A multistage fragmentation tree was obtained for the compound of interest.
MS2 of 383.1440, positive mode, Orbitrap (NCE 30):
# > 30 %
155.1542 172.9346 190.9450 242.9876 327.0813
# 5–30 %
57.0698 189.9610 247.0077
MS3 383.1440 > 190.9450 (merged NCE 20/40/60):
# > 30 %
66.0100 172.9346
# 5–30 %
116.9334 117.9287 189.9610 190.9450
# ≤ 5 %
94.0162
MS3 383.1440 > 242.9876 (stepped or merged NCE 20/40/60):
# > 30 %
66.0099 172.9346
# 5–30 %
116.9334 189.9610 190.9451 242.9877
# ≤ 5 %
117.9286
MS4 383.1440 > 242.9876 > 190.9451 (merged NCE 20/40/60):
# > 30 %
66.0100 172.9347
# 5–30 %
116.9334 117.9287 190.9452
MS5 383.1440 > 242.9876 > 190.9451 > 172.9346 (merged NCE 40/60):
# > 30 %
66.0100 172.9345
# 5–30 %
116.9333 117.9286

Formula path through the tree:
C17H28BrN4O+ -(C10H20)-> C7H8BrN4O+
- What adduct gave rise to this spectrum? [M+H]+
- Give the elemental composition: C17H27BrN4O
- Elucidated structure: CCC(CC)CN(CCC#N)C(=O)c1nn(C(C)(C)C)cc1Br
- Which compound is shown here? 4-bromo-1-tert-butyl-N-(2-cyanoethyl)-N-(2-ethylbutyl)-1H-pyrazole-3-carboxamide
